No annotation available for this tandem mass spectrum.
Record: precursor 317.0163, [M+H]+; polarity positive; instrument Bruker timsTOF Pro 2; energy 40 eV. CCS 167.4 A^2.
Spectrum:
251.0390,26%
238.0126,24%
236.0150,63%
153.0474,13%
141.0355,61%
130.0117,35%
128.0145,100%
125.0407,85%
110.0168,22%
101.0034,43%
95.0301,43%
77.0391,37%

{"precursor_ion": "C12H11ClFN2O3S+", "diagnostic_ions": "77.0391 = phenyl", "formula": "C12H10ClFN2O3S", "rdbe": "8", "groups": "methoxy; aniline nitrogen; sulfonamide; benzene ring; pyridine; aryl fluoride; aryl chloride", "smiles": "COc1cc(S(=O)(=O)Nc2ccc(Cl)cn2)ccc1F"}
